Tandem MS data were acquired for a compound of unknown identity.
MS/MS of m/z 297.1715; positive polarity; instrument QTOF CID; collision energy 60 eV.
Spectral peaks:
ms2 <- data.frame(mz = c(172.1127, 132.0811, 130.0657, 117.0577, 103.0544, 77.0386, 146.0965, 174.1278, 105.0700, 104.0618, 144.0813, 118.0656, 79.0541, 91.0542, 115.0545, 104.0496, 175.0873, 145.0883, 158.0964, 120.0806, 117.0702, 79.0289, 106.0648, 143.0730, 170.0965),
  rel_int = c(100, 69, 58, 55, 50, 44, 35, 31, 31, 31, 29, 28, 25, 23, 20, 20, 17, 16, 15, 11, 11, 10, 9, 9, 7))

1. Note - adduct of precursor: [M+H]+
2. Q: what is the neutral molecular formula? C17H20N4O
3. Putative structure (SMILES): CC(NC(=O)c1cnccn1)c1cccc(N2CCCC2)c1
